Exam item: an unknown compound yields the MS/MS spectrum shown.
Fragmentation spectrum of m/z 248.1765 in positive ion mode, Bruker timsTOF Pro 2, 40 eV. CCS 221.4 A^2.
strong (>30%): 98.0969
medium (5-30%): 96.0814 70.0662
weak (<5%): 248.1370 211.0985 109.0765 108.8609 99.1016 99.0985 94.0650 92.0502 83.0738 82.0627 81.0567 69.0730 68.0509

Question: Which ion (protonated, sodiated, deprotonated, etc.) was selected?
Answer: [M+H]+
Question: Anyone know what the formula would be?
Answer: C14H21N3O
Question: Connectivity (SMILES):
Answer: CC(=O)Nc1ccccc1NC1CCN(C)CC1
